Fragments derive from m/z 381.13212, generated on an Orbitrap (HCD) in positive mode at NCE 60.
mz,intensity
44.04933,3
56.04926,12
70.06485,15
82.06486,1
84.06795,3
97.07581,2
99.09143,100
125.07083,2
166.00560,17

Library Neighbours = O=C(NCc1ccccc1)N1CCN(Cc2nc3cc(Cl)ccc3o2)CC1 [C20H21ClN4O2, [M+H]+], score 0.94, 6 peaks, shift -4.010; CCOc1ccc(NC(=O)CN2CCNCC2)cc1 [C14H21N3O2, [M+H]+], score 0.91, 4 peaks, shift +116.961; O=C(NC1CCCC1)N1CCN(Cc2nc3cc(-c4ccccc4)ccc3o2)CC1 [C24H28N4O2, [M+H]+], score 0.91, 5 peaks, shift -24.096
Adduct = [M+H]+
Formula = C17H21ClN4O4
Smiles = CCOC(=O)CNC(=O)N1CCN(Cc2nc3ccc(Cl)cc3o2)CC1
Name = ETHYL 2-({4-[(6-CHLORO-1,3-BENZOXAZOL-2-YL)METHYL]PIPERAZINE-1-CARBONYL}AMINO)ACETATE
